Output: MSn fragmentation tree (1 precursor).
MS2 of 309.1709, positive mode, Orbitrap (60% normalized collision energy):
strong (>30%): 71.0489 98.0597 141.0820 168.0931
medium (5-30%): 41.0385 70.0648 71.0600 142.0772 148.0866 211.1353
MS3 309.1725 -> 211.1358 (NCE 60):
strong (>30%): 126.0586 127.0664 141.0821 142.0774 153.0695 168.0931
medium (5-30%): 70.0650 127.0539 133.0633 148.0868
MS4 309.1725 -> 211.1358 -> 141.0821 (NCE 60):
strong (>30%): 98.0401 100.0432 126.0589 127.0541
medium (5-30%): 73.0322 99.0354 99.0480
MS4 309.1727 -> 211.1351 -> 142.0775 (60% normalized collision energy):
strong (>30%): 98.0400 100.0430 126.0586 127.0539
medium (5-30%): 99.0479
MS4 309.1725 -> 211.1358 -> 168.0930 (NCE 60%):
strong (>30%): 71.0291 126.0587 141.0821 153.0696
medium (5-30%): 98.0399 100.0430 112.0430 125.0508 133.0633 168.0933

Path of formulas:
C15H22FN4O2+ -(C5H6O2)-> C10H16FN4+ -(C4H7N)-> C6H9FN3+
C15H22FN4O2+ -(C5H6O2)-> C10H16FN4+ -(C2H5N)-> C8H11FN3+
1. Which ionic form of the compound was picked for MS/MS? [M+H]+
2. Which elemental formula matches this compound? C15H21FN4O2
3. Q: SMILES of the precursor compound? CCc1ncnc(N2CCN(C(=O)C3CCCO3)CC2)c1F
